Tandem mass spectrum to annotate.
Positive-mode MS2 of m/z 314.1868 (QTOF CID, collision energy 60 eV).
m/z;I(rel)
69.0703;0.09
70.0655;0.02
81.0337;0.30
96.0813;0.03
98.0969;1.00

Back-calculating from [M+H]+, 314.1868 - 1.0073 yields a neutral mass of 313.1795 Da.
Elemental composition C18H23N3O2 (+1.6 ppm, RDBE 9), picked from 26 formulas within 10 ppm.
Candidate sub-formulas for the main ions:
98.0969 C6H12N+, loss of C12H12N2O2
81.0337 C5H5O+, loss of C13H19N3O
69.0703 C5H9+, loss of C13H15N3O2
Likely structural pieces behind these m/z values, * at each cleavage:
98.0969 *CN1CCC(C)C1
81.0337 *Cc1ccco1
69.0703 *CCC(C)C*
Structure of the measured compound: N-[(furan-2-yl)methyl]-2-(3-methylpyrrolidin-1-yl)-N-[(pyridin-3-yl)methyl]acetamide, C18H23N3O2, CC1CCN(CC(=O)N(Cc2cccnc2)Cc2ccco2)C1.
